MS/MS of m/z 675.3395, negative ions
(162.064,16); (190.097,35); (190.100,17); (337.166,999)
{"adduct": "[2M-H]-", "formula": "C19H22N4O2", "smiles": "c12cc(O)nn1c(C)c(CCC(=O)NC(C)c1ccccc1)c(C)n2", "instrument": "Bruker timsTOF Pro 2", "collision_energy": "40 eV", "ccs": "242.6"}
